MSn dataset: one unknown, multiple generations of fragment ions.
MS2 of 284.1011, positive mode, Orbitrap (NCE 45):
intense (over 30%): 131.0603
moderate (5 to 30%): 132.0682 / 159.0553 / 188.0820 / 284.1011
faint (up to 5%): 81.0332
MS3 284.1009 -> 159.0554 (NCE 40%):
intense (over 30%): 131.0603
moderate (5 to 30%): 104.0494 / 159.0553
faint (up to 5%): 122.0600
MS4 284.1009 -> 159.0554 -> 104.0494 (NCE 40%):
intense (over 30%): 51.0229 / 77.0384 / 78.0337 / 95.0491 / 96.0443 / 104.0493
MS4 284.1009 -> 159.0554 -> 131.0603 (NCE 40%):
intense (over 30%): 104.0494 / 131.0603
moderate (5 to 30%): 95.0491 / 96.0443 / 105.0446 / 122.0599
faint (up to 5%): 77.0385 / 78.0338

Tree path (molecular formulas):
C13H13F3N3O+ -(C4H6F3N)-> C9H7N2O+ -(C2HNO)-> C7H6N+
C13H13F3N3O+ -(C4H6F3N)-> C9H7N2O+ -(CO)-> C8H7N2+
1. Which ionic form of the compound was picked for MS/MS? [M+H]+
2. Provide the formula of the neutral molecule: C13H12F3N3O
3. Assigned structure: O=C(Cc1c[nH]c2ncccc12)N1CC(C(F)(F)F)C1
